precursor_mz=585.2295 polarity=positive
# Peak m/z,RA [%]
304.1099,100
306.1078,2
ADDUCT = [2M+Na]+
NEUTRAL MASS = 281.1198
FORMULA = C13H19N3O2S
RDBE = 6
INSTRUMENT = Bruker timsTOF Pro 2
COLLISION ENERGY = 20 eV
CCS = 236.2
